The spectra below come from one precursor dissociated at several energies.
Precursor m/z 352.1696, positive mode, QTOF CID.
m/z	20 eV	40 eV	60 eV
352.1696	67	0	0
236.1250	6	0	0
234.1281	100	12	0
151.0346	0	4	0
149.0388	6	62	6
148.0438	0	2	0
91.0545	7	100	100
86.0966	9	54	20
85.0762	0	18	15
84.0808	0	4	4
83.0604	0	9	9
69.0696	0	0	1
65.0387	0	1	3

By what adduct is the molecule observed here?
[M+H]+
Formula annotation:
C17H25N3O3S
Structure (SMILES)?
N1(C(=O)Cc2ccccc2)CCN(S(=O)(=O)N2CCCCC2)CC1
